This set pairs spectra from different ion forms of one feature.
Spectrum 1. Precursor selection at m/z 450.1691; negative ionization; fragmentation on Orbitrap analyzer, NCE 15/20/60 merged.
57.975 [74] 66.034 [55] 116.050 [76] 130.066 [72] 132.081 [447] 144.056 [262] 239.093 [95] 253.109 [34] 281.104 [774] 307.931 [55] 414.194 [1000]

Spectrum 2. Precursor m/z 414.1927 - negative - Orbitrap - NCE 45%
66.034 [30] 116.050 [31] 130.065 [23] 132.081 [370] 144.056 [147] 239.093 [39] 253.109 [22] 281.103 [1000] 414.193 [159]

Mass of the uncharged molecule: 415.1997 from 450.1691 as [M+Cl]-, 415.2000 from 414.1927 as [M-H]-.
formula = C24H25N5O2
fragments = from the [M-H]- precursor, 281.103 C15H13N4O2-, 239.093 C13H11N4O-, 144.056 C8H6N3-, 132.081 C9H10N-, 116.050 C8H6N-
smiles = CC1Cc2ccccc2N1C(=O)C1CCN(C(=O)c2cc(-c3ccncc3)n[nH]2)CC1
name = 2-METHYL-1-{1-[5-(PYRIDIN-4-YL)-1H-PYRAZOLE-3-CARBONYL]PIPERIDINE-4-CARBONYL}-2,3-DIHYDRO-1H-INDOLE
